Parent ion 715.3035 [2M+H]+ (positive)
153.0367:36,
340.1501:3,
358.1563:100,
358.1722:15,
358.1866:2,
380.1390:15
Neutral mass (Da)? 357.1489
What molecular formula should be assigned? C19H20FN3O3
Fragmentation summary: 358.1563 C19H21FN3O3+
Instrument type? Bruker timsTOF Pro 2
Collision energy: 20/40/60 eV combined
Collision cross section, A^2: 266.2
